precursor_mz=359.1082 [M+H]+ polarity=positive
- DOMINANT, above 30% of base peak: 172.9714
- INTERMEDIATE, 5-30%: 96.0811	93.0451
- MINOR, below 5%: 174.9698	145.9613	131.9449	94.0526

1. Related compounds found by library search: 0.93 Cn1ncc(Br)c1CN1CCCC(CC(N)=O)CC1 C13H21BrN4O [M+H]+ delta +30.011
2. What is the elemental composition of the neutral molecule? C14H23BrN4O2
3. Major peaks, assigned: 172.9714 C5H6BrN2+, 96.0811 C6H10N+, 93.0451 C5H5N2+
4. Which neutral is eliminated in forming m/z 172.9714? C9H18N2O2
5. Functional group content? amide, alcohol, tertiary amine, piperidine, pyrazole, aryl bromide
6. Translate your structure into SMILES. CN(C)C(=O)CC1(O)CCCN(Cc2nn(C)cc2Br)C1
7. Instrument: Bruker timsTOF Pro 2
8. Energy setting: 60 eV
9. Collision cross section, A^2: 173.3
